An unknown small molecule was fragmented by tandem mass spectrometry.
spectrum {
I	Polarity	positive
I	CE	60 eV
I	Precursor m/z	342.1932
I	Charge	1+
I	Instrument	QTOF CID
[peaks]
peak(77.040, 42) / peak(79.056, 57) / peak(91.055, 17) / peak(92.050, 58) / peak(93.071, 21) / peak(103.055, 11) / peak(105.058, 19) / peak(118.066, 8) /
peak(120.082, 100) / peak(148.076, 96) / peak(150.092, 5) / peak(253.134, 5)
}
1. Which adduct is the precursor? [M+H]+
2. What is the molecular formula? C18H23N5O2
3. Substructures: amide, pyridine, piperidine, pyrazole
4. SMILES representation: CC(C)c1ccc(C(=O)N2CCCC(c3cc(C(N)=O)[nH]n3)C2)cn1
5. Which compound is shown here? 3-{1-[6-(propan-2-yl)pyridine-3-carbonyl]piperidin-3-yl}-1H-pyrazole-5-carboxamide
